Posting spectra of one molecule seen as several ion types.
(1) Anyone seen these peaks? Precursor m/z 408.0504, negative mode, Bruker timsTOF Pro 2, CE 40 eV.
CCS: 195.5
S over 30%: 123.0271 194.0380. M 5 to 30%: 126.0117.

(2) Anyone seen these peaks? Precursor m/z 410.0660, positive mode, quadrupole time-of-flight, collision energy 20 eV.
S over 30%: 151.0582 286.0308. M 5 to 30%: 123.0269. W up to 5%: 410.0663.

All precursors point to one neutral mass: 409.0577 from 408.0504 as [M-H]-, 409.0587 from 410.0660 as [M+H]+.
Determine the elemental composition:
C19H20ClNO3S2
Label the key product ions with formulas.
from the [M-H]- precursor, 123.0271 C7H7S-
Suggested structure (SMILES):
Cc1ccc(SCCNC(=O)C2(S(=O)(=O)c3ccc(Cl)cc3)CC2)cc1
